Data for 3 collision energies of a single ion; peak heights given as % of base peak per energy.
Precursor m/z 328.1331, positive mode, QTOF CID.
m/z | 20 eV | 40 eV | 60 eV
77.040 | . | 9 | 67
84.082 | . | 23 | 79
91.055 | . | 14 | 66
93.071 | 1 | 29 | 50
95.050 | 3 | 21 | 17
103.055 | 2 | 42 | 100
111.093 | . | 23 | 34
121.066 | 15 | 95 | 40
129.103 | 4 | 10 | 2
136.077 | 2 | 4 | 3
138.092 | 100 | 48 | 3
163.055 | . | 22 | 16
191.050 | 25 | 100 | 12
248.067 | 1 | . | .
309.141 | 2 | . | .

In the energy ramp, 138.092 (C8H12NO+) starts as the base peak and 103.055 (C8H7+) ends as it.
{"adduct": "[M+H]+", "fragments": "138.092 C8H12NO+; 129.103 C6H13N2O+; 121.066 C8H9O+; 111.093 C6H11N2+; 103.055 C8H7+; 95.050 C6H7O+; 93.071 C7H9+; 91.055 C7H7+", "formula": "C14H21N3O4S", "smiles": "O=C1NCCCCC1NS(=O)(=O)N1CCCC1c1ccco1", "name": "2-(furan-2-yl)-N-(2-oxoazepan-3-yl)pyrrolidine-1-sulfonamide"}
